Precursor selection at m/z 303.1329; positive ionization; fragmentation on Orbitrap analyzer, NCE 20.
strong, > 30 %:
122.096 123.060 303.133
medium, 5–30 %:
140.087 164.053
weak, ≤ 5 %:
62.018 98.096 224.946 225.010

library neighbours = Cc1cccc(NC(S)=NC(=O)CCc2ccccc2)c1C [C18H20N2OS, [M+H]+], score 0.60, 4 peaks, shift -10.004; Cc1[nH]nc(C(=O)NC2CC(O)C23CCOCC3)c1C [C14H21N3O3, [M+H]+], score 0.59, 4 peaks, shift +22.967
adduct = [M+H]+
candidate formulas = C17H19FN2S (+1.1 ppm), C16H21ClF2O (+2.4 ppm), C14H20F2N2OS (-2.7 ppm), C16H24ClFS (-5.0 ppm); 19 CHNOPSFCl formulas within 5 ppm
formula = C17H19FN2S
fragments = 164.053 C9H10NS+, 140.087 C8H11FN+, 123.060 C8H8F+, 122.096 C8H12N+
smiles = Cc1ccc(C)c(NC(=S)NCCc2ccc(F)cc2)c1
